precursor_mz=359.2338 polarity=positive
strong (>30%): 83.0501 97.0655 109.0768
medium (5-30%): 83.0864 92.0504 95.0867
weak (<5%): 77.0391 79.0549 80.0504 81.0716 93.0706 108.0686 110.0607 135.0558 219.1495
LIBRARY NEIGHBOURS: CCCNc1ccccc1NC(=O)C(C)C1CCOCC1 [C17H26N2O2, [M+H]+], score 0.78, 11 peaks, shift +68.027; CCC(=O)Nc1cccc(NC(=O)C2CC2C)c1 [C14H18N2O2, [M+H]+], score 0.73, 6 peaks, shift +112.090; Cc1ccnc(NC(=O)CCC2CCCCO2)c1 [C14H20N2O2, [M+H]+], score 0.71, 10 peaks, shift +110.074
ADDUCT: [M+H]+
CANDIDATE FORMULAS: C21H30N2O3 (+2.5 ppm), C11H28F2N8O3 (+3.6 ppm), C21H30F4 (-5.1 ppm), C16H28F2N6O (-7.7 ppm), C18H32ClFN4 (-9.6 ppm); 29 CHNOPSFCl formulas within 10 ppm
FORMULA: C21H30N2O3
FRAGMENTS: 109.0768 C6H9N2+, 97.0655 C6H9O+, 92.0504 C6H6N+, 83.0864 C6H11+, 83.0501 C5H7O+
DIAGNOSTIC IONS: 77.0391 = phenyl
SMILES: CC(C(=O)Nc1cccc(NC(=O)C2CCCCC2)c1)C1CCOCC1
INSTRUMENT: Bruker timsTOF Pro 2
COLLISION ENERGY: 60 eV
CCS: 198.8
